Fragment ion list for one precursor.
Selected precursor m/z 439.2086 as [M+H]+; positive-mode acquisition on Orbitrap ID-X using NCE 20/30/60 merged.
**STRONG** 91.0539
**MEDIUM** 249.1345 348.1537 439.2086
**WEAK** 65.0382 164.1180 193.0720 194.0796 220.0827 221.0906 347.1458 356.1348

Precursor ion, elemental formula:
C22H27N6O4+
Neutral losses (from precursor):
C7H8 (toluene) to 347.1458
Signature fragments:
91.0539 = benzyl/tropylium
Write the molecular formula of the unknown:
C22H26N6O4
SMILES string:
Cn1c(=O)c2c(nc3n2CC(C(C)(C)C)=NN3CC(=O)OCc2ccccc2)n(C)c1=O
